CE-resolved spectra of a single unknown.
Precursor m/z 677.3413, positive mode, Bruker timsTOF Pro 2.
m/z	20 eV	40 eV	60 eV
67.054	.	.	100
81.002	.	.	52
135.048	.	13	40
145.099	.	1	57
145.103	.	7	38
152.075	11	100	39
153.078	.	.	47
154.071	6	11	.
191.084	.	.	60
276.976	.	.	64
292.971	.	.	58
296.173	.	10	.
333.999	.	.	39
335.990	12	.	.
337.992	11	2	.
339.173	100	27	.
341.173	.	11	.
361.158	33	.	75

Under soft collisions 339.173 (C17H27N2O3S+) leads; under hard collisions 67.054 (C5H7+) leads.
adduct: [2M+H]+
fragments: 339.173 C17H27N2O3S+, 191.084 C7H15N2O2S+, 152.075 C5H14NO2S+, 145.099 C11H13+, 135.048 C5H11O2S+, 81.002 CH5O2S+, 67.054 C5H7+
formula: C17H26N2O3S
smiles: CC(CCS(C)(=O)=O)NC(=O)NC(c1ccccc1)C1CCC1
